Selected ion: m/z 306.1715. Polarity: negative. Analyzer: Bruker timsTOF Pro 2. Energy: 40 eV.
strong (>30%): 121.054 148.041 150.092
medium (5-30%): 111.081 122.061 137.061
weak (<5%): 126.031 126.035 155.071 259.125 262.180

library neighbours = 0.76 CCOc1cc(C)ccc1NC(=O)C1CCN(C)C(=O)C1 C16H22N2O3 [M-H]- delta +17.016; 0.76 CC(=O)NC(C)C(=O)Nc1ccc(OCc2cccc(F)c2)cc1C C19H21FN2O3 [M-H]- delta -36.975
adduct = [M-H]-
formula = C17H25NO4
precursor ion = C17H24NO4-
smiles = CCOc1cc(NC(=O)CC(CC)(CC)C(=O)O)ccc1C
